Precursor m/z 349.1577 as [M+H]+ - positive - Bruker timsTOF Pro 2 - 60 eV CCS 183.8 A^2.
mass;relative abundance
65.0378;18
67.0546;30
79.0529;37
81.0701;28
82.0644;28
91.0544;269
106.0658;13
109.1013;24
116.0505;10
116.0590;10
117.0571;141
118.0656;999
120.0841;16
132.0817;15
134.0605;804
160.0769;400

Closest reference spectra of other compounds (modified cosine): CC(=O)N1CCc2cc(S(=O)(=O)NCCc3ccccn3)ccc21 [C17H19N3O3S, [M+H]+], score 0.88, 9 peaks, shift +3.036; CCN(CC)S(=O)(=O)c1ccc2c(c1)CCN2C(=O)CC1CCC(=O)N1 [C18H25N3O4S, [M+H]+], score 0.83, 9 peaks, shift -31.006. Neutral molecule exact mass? 348.1508. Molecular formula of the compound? C18H24N2O3S. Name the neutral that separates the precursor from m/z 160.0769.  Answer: C8H15NO2S. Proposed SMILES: CC(=O)N1CCc2cc(S(=O)(=O)NCCC3=CCCCC3)ccc21. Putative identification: 1-acetyl-N-[2-(cyclohex-1-en-1-yl)ethyl]-2,3-dihydro-1H-indole-5-sulfonamide.
